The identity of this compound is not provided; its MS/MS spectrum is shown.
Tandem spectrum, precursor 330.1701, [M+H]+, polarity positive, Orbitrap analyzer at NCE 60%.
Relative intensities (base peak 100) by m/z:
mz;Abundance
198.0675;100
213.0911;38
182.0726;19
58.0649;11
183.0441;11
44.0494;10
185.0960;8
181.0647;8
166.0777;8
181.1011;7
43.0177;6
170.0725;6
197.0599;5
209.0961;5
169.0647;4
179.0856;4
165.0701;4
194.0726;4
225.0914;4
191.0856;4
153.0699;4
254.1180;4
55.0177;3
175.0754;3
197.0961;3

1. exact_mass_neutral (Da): 329.1627
2. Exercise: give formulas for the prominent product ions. 213.0911 C14H13O2+; 198.0675 C13H10O2+; 182.0726 C13H10O+
3. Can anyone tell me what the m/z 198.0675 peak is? C13H10O2+
4. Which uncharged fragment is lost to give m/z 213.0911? C5H11NO2
5. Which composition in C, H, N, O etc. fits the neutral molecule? C19H23NO4
6. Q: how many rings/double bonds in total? 9
7. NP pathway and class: Alkaloids; Tyrosine alkaloids
8. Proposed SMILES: COc1ccc2c3c1OC1CC(OC(C)=O)C=CC31CCN(C)C2
9. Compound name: O-Acetylgalanthamine
10. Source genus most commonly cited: Narcissus
